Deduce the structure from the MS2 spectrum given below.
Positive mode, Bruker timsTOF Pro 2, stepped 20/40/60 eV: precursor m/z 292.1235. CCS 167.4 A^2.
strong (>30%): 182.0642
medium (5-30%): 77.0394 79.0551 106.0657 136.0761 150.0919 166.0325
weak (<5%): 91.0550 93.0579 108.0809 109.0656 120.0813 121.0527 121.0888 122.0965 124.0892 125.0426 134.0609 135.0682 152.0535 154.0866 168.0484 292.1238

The [M+H]+ assignment implies a neutral mass of 292.1235 - 1.0073 = 291.1162 Da.
Of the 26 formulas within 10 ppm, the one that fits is C13H17N5OS (+2.9 ppm, RDBE 8).
Explaining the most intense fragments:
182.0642 C9H12NOS+, loss of C4H6N4
166.0325 C8H8NOS+, loss of C5H10N4
150.0919 C9H12NO+, loss of C4H6N4S
136.0761 C8H10NO+, loss of C5H8N4S
106.0657 C7H8N+, loss of C6H10N4OS
Proposed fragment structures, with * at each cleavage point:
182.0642 *SCc1ncc(C)c(OC)c1C
150.0919 *Cc1ncc(C)c(OC)c1C
136.0761 *c1ncc(C)c(OC)c1C
106.0657 *c1ncc(C)c(*)c1C
All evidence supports C13H17N5OS with the connectivity COc1c(C)cnc(CSc2nnnn2C2CC2)c1C.
